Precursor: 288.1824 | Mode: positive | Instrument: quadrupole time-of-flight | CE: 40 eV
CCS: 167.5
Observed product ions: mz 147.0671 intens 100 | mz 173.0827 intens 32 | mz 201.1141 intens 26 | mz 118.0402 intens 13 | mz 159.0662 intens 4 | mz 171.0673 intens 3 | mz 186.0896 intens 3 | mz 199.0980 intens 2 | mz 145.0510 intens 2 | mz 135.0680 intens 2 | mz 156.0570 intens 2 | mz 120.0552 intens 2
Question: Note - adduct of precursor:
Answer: [M+H]+
Question: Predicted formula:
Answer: C15H21N5O
Question: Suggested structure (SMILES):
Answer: N1(c2ccc(C#N)c(N)n2)CCC(N2CCC(O)C2)CC1
